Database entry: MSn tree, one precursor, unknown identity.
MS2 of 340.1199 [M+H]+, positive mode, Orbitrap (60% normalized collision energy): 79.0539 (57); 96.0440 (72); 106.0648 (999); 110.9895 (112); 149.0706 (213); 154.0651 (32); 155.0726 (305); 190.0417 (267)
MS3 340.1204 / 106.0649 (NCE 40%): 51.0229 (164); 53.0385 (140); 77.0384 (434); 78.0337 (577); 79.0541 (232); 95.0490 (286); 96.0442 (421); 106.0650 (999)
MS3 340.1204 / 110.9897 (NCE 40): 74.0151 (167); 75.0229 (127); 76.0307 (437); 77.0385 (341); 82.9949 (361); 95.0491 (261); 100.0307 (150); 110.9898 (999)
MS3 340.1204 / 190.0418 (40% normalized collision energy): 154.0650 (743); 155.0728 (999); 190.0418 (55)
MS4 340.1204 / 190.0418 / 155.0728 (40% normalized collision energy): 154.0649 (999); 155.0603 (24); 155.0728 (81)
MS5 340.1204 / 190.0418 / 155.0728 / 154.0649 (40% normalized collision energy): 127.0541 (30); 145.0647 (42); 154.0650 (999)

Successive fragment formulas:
C19H19ClN3O+, minus C12H11ClN2O gives C7H8N+
C19H19ClN3O+, minus C8H10N2O gives C11H9ClN+, minus Cl gives C11H9N+, minus H gives C11H8N+
What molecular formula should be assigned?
C19H18ClN3O
Translate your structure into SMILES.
CC(NC(=O)Cc1cccn1-c1cccc(Cl)c1)c1cccnc1
